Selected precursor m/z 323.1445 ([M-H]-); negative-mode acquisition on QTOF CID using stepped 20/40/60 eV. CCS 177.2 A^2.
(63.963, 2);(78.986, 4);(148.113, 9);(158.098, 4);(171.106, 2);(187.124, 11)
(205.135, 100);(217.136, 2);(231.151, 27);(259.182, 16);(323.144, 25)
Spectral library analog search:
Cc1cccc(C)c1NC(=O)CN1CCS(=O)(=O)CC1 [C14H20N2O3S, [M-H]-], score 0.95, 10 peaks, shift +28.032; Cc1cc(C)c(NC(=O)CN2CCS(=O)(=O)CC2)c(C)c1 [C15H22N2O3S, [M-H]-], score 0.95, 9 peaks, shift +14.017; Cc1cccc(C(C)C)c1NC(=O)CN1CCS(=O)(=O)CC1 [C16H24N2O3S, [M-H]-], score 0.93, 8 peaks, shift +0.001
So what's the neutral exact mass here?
324.1508
What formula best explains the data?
C16H24N2O3S
Which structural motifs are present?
amide, sulfone, tertiary amine, benzene ring
Deduced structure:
O=S1(=O)CCN(CC(=O)Nc2c(CC)cccc2CC)CC1
